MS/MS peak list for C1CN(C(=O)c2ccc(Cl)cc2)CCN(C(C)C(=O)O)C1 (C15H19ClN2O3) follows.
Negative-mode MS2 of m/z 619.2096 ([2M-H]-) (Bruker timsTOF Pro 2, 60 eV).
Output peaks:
idx,MZ,height,ion
1,111.000,0.27,C6H4Cl-
2,114.055,0.02,C5H8NO2-
3,154.005,0.06,C7H5ClNO-
4,237.080,0.02,C12H14ClN2O-
5,265.111,1.00,C14H18ClN2O-
CCS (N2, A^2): 241.7
